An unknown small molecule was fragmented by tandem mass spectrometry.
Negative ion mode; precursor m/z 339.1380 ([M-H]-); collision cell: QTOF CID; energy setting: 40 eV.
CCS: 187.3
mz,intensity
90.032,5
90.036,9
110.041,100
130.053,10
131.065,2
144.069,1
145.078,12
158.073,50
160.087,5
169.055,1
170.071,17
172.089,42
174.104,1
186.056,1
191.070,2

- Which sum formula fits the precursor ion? C17H16FN6O-
- Loss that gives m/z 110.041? C11H11N5O
- Molecular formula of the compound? C17H17FN6O
- What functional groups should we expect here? amide, aniline nitrogen, benzene ring, aryl fluoride
- Structure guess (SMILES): c1c(NCC(=O)Nc2cccc(F)c2)ccc(C)c1-n1nnnc1C
- Name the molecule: N-(3-fluorophenyl)-2-{[4-methyl-3-(5-methyl-1H-1,2,3,4-tetrazol-1-yl)phenyl]amino}acetamide
